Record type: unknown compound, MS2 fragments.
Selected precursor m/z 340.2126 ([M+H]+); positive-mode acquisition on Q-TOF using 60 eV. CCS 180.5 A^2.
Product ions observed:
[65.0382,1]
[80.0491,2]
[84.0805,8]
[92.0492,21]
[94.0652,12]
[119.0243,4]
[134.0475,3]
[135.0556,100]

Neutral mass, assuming [M+H]+: 340.2126 - 1.0073 = 339.2053 Da.
My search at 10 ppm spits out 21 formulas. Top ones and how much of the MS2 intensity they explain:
C19H25N5O -1.7 ppm, 100%
C11H27ClFN9 -2.6 ppm, 75%
C16H26FN5O2 -5.1 ppm, 100%
C17H30N3O2P -6.6 ppm, 100%
C18H30ClN3O -7.1 ppm, 97%
Candidate C19H25N5O preferred (-1.7 ppm, RDBE 10); candidates such as C16H26FN5O2 achieve the same coverage only with more heteroatom kinds.
Main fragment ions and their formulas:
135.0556 C7H7N2O+, loss of C12H19N3
119.0243 C6H3N2O+, loss of C13H23N3
94.0652 C6H8N+, loss of C13H18N4O
92.0492 C6H6N+, loss of C13H20N4O
84.0805 C5H10N+, loss of C14H16N4O
Fragment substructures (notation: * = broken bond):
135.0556 *C(=O)Nc1ccnc(C)c1
119.0243 *C(=O)Nc1ccnc(*)c1
84.0805 *CC1CCN(*)C1
Note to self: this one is Cc1cc(NC(=O)N2CCC(CN(C)Cc3cccnc3)C2)ccn1, C19H25N5O.
Stereo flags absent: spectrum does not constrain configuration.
